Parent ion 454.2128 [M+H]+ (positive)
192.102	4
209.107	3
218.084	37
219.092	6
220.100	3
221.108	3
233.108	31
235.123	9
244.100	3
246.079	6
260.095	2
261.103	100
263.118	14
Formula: C28H27N3O3
Groups: amide; methoxy; benzene ring; pyridine
Name: SIS3 free base
Smiles: c1c2c(cc(OC)c1OC)CN(C(=O)C=Cc1c(-c3ccccc3)n(C)c3ncccc13)CC2
Instrument: Orbitrap ID-X
Collision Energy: NCE 60%
